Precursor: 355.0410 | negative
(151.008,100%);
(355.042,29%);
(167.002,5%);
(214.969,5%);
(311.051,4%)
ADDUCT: [M-H]-
CANDIDATE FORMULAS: C9H12Cl2F2N8O (+1.0 ppm), C14H13FN2O6S (+1.2 ppm), C10H14F5O6P (+9.7 ppm); 155 CHNOPSFCl formulas within 10 ppm
FORMULA: C14H13FN2O6S
PRECURSOR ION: C14H12FN2O6S-
SMILES: C1CC2CC(C(=O)O)C1N2S(=O)(=O)c1cc2oc(=O)[nH]c2cc1F
NAME: 7-[(5-fluoro-2-oxo-2,3-dihydro-1,3-benzoxazol-6-yl)sulfonyl]-7-azabicyclo[2.2.1]heptane-2-carboxylic acid
INSTRUMENT: Bruker timsTOF Pro 2
COLLISION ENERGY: 40 eV
CCS: 171.3
